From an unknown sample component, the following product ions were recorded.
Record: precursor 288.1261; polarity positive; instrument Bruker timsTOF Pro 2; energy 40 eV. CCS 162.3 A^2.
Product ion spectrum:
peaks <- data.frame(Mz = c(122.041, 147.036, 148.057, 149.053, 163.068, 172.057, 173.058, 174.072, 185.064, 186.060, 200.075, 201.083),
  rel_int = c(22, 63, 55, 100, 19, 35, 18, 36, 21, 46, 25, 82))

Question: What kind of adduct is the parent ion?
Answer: [M+H]+
Question: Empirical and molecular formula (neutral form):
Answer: C14H14FN5O
Question: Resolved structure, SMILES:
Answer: N#Cc1cc(F)ccc1N1CCC(O)(Cn2ccnn2)C1
